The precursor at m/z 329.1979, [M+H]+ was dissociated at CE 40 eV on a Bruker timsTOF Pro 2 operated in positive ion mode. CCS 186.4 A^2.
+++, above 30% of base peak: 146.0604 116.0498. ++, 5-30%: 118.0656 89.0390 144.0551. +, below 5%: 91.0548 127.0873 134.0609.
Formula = C18H24N4O2
Smiles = COc1ccc(C#N)cc1CN1CCC2C(C1)NC(=O)N2C(C)C
